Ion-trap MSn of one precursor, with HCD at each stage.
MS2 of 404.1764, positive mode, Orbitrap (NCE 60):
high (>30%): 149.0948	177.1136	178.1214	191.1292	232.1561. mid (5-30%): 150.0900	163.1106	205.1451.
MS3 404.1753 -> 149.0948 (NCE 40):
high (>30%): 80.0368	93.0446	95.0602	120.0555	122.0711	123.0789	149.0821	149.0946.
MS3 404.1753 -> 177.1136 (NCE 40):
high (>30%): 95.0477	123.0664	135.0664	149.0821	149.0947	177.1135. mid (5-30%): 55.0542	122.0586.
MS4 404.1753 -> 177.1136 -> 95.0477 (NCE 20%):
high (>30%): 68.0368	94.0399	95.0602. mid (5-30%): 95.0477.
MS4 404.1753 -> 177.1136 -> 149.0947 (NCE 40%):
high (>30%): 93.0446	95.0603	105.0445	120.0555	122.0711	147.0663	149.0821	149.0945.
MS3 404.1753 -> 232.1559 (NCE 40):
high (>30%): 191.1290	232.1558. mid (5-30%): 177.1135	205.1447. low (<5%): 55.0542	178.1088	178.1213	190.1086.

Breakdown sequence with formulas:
C19H26N5O3S+ -(C11H15N2O3S)-> C8H11N3+
C19H26N5O3S+ -(C10H13NO3S)-> C9H13N4+ -(C5H8N)-> C4H5N3+
C19H26N5O3S+ -(C10H13NO3S)-> C9H13N4+ -(CH2N)-> C8H11N3+
C19H26N5O3S+ -(C7H8O3S)-> C12H18N5+
1. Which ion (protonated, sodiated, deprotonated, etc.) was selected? [M+H]+
2. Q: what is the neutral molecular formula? C19H25N5O3S
3. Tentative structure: C1=NC(N2CCN(S(=O)(=O)c3cccc(OC)c3)CC2)=CC2=NC(CC)CN12
4. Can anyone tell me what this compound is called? 1-{2-ETHYL-2H,3H-IMIDAZO[1,2-C]PYRIMIDIN-7-YL}-4-(3-METHOXYBENZENESULFONYL)PIPERAZINE
